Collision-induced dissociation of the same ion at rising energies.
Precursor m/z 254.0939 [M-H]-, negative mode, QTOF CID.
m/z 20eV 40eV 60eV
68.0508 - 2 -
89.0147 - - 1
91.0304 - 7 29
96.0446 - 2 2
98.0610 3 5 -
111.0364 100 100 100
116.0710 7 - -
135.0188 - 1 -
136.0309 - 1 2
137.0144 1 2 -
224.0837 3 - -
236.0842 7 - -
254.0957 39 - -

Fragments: 111.0364 C5H4FN2-, 91.0304 C5H3N2-
Formula: C11H14FN3O3
Smiles: O=C(Nc1ccncc1F)N1CCOCC1CO
